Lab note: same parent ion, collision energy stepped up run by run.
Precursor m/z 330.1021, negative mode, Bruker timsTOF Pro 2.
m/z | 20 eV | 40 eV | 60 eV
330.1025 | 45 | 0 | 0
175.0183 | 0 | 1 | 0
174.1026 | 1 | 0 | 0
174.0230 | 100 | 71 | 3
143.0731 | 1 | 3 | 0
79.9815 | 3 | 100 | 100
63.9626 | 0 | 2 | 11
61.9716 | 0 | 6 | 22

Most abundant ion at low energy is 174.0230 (C6H8NO3S-); at high energy it is 79.9815 (H2NO2S-).
1. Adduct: [M-H]-
2. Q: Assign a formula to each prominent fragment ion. 174.0230 C6H8NO3S-, 79.9815 H2NO2S-, 63.9626 O2S-, 61.9716 NOS-
3. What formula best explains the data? C14H21NO6S
4. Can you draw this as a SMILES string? Cc1cc(S(=O)(=O)NCC(C(=O)O)C2CCOCC2)c(C)o1
